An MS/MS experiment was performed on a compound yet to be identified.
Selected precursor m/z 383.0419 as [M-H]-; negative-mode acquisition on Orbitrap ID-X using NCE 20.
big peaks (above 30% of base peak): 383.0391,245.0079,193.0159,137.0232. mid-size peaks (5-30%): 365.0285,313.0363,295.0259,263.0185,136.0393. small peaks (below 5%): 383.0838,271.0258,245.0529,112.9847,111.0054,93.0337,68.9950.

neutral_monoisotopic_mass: 384.0489
Looking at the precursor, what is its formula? C17H11ClF3N2O3-
What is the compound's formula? C17H12ClF3N2O3
Degree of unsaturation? 11
Which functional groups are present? amide; phenol; alcohol; benzene ring; trifluoromethyl; aryl chloride
Assigned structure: c1(O)ccccc1C(=O)N1N=C(c2ccc(Cl)cc2)CC1(O)C(F)(F)F
